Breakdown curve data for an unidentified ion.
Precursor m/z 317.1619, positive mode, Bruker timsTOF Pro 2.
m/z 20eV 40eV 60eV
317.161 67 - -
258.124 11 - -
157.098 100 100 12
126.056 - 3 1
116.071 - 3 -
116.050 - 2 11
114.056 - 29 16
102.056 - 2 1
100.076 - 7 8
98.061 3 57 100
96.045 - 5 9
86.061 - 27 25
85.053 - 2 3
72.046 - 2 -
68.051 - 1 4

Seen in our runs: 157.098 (C7H13N2O2+) tops the low-energy scan, 98.061 (C5H8NO+) tops the high-energy scan.
Identify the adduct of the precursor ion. [M+H]+
What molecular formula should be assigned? C16H20N4O3
Structure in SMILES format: C1C(C(=O)NC)OCCN1CC(=O)NCc1cccc(C#N)c1
